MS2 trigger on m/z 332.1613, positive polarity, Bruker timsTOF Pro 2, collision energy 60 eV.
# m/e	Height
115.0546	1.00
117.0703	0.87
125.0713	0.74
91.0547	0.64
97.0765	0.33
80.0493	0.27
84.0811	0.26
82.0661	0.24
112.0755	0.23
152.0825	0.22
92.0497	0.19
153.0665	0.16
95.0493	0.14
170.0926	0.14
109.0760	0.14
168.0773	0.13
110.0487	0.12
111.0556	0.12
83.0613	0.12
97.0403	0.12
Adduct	[M+H]+
Precursor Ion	C17H22N3O4+
Fragments	125.0713 C6H9N2O+, 117.0703 C9H9+, 115.0546 C9H7+
Formula	C17H21N3O4
Smiles	CC(O)(Cc1ccccc1)C(=O)N1CCC(c2n[nH]c(=O)o2)CC1
Name	5-[1-(2-hydroxy-2-methyl-3-phenylpropanoyl)piperidin-4-yl]-2,3-dihydro-1,3,4-oxadiazol-2-one
